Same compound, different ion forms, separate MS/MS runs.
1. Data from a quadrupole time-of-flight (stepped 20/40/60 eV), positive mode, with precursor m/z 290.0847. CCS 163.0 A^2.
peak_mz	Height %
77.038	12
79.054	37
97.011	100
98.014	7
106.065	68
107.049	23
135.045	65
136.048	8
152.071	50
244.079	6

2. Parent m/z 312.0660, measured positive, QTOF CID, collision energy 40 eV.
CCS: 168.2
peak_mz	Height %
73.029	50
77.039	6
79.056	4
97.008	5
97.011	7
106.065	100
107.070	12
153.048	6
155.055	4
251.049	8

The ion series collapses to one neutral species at 289.0774 from 290.0847 as [M+H]+, 289.0768 from 312.0660 as [M+Na]+.
Question: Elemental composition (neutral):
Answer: C15H15NO3S
Question: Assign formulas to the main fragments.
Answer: from the [M+H]+ precursor, 152.071 C8H10NO2+; 135.045 C8H7O2+; 106.065 C7H8N+; 97.011 C5H5S+; 79.054 C6H7+
Question: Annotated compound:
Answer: (2S)-2-phenyl-2-[3-(thiophen-2-yl)propanamido]acetic acid
Question: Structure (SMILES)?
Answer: O=C(CCc1cccs1)NC(C(=O)O)c1ccccc1
